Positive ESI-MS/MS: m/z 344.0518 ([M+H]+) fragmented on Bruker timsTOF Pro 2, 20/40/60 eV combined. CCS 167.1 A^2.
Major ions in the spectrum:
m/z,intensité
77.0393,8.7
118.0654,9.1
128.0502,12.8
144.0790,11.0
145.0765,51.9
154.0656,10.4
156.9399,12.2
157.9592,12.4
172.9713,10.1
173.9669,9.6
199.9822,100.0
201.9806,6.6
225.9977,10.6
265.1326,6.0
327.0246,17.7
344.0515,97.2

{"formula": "C15H14BrN5", "groups": "aniline nitrogen, nitrile, benzene ring, piperazine, pyrimidine, aryl bromide", "smiles": "N#Cc1ccccc1N1CCN(c2ncc(Br)cn2)CC1"}
